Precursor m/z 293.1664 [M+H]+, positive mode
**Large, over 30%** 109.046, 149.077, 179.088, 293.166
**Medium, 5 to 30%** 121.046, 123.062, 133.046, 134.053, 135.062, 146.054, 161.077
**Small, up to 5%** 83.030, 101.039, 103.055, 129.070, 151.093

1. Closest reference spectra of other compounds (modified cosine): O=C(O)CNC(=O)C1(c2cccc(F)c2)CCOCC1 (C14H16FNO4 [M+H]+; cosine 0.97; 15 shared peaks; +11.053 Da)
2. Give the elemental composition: C16H21FN2O2
3. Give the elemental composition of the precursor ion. C16H22FN2O2+
4. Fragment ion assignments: 179.088 C11H12FO+, 161.077 C11H10F+, 149.077 C10H10F+, 146.054 C10H7F+, 135.062 C9H8F+, 123.062 C8H8F+, 121.046 C8H6F+, 109.046 C7H6F+
5. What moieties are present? amide; primary amine; benzene ring; pyrrolidine; aryl fluoride
6. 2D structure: NC1CCN(C(=O)C2(c3cccc(F)c3)CCOCC2)C1
7. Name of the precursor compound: (3S)-1-[4-(3-fluorophenyl)oxane-4-carbonyl]pyrrolidin-3-amine
8. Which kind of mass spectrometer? Bruker timsTOF Pro 2
9. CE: stepped 20/40/60 eV
10. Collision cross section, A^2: 162.5
